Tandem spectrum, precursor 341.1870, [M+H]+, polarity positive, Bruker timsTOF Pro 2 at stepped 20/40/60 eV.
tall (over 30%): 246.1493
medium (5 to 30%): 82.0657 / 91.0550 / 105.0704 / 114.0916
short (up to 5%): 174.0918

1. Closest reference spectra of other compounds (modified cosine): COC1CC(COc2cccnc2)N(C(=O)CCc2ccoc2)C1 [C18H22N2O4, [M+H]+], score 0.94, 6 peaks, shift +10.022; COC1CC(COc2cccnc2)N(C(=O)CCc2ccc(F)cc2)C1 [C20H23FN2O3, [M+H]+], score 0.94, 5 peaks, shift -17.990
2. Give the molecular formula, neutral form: C20H24N2O3
3. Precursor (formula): C20H25N2O3+
4. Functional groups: amide; methoxy; benzene ring; pyridine; pyrrolidine
5. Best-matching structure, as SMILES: COC1CC(COc2cccnc2)N(C(=O)CCc2ccccc2)C1
6. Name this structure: 1-[(2S,4R)-4-methoxy-2-[(pyridin-3-yloxy)methyl]pyrrolidin-1-yl]-3-phenylpropan-1-one
